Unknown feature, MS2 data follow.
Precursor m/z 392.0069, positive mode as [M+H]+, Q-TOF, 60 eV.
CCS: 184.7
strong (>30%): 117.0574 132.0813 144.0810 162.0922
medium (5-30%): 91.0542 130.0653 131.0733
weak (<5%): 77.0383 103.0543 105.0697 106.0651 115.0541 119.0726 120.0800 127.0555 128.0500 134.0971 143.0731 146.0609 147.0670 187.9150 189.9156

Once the [M+H]+ adduct is accounted for, M = 392.0069 - 1.0073 = 390.9996 Da.
Allowing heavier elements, C16H14BrN3O2S fits at +1.6 ppm (RDBE 11).
Sub-formulas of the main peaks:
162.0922 C10H12NO+, loss of C6H3BrN2OS
144.0810 C10H10N+, loss of C6H5BrN2O2S
134.0971 C9H12N+, loss of C7H3BrN2O2S
132.0813 C9H10N+, loss of C7H5BrN2O2S
131.0733 C9H9N+, loss of C7H6BrN2O2S
130.0653 C9H8N+, loss of C7H7BrN2O2S
119.0726 C8H9N+, loss of C8H6BrN2O2S
117.0574 C8H7N+, loss of C8H8BrN2O2S
91.0542 C7H7+, loss of C9H8BrN3O2S; benzyl/tropylium
The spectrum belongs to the C16H14BrN3O2S compound OCC1CN(Cc2nc(-c3cc(Br)cs3)no2)c2ccccc21.
